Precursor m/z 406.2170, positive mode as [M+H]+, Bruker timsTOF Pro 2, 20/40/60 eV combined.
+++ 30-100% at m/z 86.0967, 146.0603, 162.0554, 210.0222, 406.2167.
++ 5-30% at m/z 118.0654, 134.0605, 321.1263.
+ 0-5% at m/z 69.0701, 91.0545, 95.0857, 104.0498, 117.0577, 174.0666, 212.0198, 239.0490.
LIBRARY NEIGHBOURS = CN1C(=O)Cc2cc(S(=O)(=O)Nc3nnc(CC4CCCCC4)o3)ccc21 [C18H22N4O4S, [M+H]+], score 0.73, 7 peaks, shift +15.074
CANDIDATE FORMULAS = C15H30F3N3O6 (+2.6 ppm), C21H31N3O3S (+2.7 ppm), C14H31F3N5O3P (-4.8 ppm), C18H35N3O3S2 (-5.6 ppm), C23H32ClNO3 (+6.5 ppm); 77 CHNOPSFCl formulas within 10 ppm
FORMULA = C21H31N3O3S
PRECURSOR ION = C21H32N3O3S+
SMILES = O=C1CCc2cc(S(=O)(=O)NCC3(N4CCCCC4)CCCCC3)ccc2N1
